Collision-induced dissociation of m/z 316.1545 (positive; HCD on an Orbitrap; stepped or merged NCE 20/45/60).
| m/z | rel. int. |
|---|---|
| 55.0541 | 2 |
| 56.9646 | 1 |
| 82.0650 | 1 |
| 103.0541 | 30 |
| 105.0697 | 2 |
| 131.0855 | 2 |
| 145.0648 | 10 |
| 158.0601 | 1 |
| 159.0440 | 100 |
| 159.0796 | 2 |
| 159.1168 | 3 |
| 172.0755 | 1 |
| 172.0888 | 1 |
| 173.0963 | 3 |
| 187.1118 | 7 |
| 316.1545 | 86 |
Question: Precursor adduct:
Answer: [M+H]+
Question: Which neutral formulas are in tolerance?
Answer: C9H23FN5O4P (+0.2 ppm), C18H21NO4 (+0.5 ppm), C12H27Cl2N3O2 (-2.6 ppm), C15H22FNO5 (-3.1 ppm), C19H17N5 (-3.7 ppm); 17 CHNOPSFCl formulas within 5 ppm
Question: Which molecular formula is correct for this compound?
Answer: C18H21NO4
Question: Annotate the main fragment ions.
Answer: 159.0440 C10H7O2+; 103.0541 C8H7+
Question: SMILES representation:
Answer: Cc1cccc2oc(C(=O)N3CC(C)(C)OC4COCC43)cc12
